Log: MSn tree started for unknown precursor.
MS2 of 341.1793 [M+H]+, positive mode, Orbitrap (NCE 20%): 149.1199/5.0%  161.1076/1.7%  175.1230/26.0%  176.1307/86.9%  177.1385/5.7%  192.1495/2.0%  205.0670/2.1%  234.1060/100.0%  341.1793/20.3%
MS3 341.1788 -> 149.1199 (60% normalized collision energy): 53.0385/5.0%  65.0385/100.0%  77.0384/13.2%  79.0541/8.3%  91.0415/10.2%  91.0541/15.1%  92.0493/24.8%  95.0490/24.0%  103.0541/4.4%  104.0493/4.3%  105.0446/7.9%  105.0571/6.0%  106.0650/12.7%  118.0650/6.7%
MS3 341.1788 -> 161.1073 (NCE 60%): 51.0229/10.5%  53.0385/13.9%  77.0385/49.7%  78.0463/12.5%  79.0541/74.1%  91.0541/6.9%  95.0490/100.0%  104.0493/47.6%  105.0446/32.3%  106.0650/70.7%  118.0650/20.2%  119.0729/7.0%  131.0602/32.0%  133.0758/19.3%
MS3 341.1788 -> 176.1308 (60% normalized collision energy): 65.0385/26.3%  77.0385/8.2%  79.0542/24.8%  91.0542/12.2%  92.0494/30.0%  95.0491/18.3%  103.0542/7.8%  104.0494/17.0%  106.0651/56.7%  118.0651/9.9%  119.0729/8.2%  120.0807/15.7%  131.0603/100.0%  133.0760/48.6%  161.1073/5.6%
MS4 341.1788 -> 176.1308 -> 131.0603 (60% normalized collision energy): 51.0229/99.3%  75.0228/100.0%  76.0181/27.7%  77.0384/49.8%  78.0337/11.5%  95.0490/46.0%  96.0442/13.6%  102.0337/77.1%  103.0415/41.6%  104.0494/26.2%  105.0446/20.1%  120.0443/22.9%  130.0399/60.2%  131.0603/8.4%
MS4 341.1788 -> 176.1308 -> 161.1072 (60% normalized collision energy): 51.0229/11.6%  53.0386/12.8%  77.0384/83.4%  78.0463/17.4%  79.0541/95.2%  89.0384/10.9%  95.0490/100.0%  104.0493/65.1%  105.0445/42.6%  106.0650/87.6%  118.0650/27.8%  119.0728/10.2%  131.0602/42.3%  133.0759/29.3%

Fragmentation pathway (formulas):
C19H25N4S+ -(C9H10N3S)-> C10H15N+
C19H25N4S+ -(C9H12N2S)-> C10H13N2+
C19H25N4S+ -(C8H9N2S)-> C11H16N2+ -(C3H9)-> C8H7N2+
C19H25N4S+ -(C8H9N2S)-> C11H16N2+ -(CH3)-> C10H13N2+
1. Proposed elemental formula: C19H24N4S
2. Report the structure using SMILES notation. Cc1cccc(NC(=S)NN=Cc2ccc(N(CC)CC)cc2)c1
